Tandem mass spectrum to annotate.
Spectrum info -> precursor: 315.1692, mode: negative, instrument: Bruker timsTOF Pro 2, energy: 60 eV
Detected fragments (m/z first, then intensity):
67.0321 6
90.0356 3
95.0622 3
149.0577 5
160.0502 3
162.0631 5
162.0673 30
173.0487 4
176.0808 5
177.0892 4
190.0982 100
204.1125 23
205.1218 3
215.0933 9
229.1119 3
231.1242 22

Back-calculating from [M-H]-, 315.1692 + 1.0073 yields a neutral mass of 316.1765 Da.
Filtering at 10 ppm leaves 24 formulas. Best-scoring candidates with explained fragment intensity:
C16H23F3N2O +0.7 ppm, 95%
C14H20N8O +1.5 ppm, 98%
C11H21FN8O2 -2.1 ppm, 95%
C9H20F4N8 +5.6 ppm, 90%
C13H27F3N2OS -9.9 ppm, 95%
Formula C14H20N8O matches the most product ion signal (+1.5 ppm, 9 rings plus double bonds).
Can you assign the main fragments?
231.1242 C12H15N4O-, loss of C2H4N4
204.1125 C11H14N3O-, loss of C3H5N5
190.0982 C10H12N3O-, loss of C4H7N5
162.0673 C8H8N3O-, loss of C6H11N5
67.0321 C3H3N2-, loss of C11H16N6O
Possible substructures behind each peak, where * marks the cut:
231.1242 *N1CCC(c2cc(O)nc(N3CCCC3)n2)C1
162.0673 *c1cc(O)nc(N2CCCC2)n1
Note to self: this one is Cn1nnnc1N1CCC(c2cc(O)nc(N3CCCC3)n2)C1, C14H20N8O.
Stereo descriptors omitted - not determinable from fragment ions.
